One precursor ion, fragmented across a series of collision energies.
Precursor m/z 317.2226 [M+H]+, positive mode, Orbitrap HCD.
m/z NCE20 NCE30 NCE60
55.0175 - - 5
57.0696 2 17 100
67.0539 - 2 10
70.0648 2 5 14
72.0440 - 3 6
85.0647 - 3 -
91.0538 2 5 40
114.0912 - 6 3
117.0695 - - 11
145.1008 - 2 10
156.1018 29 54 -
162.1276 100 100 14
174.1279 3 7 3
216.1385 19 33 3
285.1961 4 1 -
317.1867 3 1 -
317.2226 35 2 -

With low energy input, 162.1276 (C11H16N+) is the prominent product ion; with high energy input, 57.0696 (C4H9+) is.
Can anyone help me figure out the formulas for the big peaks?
216.1385 C14H18NO+; 162.1276 C11H16N+; 156.1018 C8H14NO2+; 117.0695 C9H9+; 91.0538 C7H7+; 70.0648 C4H8N+; 67.0539 C5H7+; 57.0696 C4H9+
Top-ranked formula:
C19H28N2O2
SMILES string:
CC(C)(C)C(=O)NCCC(=O)N1CCCC1Cc1ccccc1
Putative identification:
N-[3-(2-benzylpyrrolidin-1-yl)-3-oxopropyl]-2,2-dimethylpropanamide
